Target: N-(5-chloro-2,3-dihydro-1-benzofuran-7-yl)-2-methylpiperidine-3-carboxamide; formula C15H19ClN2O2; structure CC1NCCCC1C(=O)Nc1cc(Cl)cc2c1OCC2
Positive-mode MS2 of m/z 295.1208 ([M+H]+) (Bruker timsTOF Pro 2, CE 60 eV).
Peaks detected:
  70.0654, 16% "C4H8N+"
  82.0652, 8% "C5H8N+"
  83.0719, 6% "C5H9N+"
  89.0388, 22% "C7H5+"
  98.0970, 53% "C6H12N+"
  104.0498, 12% "C7H6N+"
  105.0573, 9% "C7H7N+"
  106.0655, 12% "C7H8N+"
  117.0577, 15% "C8H7N+"
  125.0158, 73% "C7H6Cl+"
  133.0529, 65%
  135.0686, 100%
  140.0268, 16% "C7H7ClN+"
  153.0108, 11% "C8H6ClO+"
  161.0476, 32%
  168.0216, 9% "C8H7ClNO+"
  170.0360, 8% "C8H9ClNO+"
  172.0765, 12% "C11H10NO+"
  196.0159, 9% "C9H7ClNO2+"
CCS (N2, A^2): 175.4
